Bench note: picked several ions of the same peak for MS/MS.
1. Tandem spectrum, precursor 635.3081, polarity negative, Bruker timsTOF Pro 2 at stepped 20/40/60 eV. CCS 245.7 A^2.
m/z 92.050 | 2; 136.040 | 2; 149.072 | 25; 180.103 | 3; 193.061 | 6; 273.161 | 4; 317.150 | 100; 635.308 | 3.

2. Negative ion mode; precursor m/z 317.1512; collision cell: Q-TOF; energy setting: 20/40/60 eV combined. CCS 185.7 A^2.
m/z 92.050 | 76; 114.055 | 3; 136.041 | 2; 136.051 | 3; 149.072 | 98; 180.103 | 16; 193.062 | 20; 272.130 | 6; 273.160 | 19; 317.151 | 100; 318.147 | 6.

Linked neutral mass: 318.1577 from 635.3081 as [2M-H]-; 318.1585 from 317.1512 as [M-H]-
formula: C17H22N2O4
fragments: from the [2M-H]- precursor, 317.150 C17H21N2O4-; 273.161 C16H21N2O2-; 193.061 C9H9N2O3-; 180.103 C10H14NO2-; 149.072 C8H9N2O-
smiles: O=C(CCC1CCCC1)NCC(=O)Nc1cccc(C(=O)O)c1
name: 3-[2-(3-cyclopentylpropanamido)acetamido]benzoic acid
